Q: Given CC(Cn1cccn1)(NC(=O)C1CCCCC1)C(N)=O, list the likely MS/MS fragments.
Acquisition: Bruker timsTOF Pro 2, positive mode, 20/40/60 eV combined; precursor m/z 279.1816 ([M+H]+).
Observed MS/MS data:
Dominant, above 30% of base peak: m/z 83.086 [C6H11+] 124.087 [C6H10N3+] 234.161 [C13H20N3O+] 262.156 [C14H20N3O2+]
Intermediate, 5-30%: m/z 107.061 [C6H7N2+] 166.123 [C10H16NO+] 169.109 [C7H13N4O+] 211.145 [C11H19N2O2+]
Ion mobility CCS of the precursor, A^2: 165.8
